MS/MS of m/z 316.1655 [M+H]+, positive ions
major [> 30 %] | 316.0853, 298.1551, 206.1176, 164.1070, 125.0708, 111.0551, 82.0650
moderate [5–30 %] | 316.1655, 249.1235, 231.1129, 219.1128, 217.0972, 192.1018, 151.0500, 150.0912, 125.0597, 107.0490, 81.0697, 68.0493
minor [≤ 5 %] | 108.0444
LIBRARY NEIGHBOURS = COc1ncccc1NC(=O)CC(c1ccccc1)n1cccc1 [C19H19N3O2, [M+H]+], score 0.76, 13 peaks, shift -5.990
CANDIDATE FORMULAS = C17H21N3O3 (-0.2 ppm), C12H22ClN7O (+2.5 ppm), C10H27ClN5O2P (-2.7 ppm); 16 CHNOPSFCl formulas within 5 ppm
FORMULA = C17H21N3O3
FRAGMENTS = 298.1551 C17H20N3O2+, 164.1070 C10H14NO+, 125.0708 C6H9N2O+, 111.0551 C5H7N2O+, 82.0650 C5H8N+
NEUTRAL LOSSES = H2O (water) to 298.1551
SMILES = COc1ncccc1NC(=O)CC1(n2cccc2)CCOCC1
NAME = EiM08-38832
INSTRUMENT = Orbitrap ID-X
COLLISION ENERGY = NCE 20%
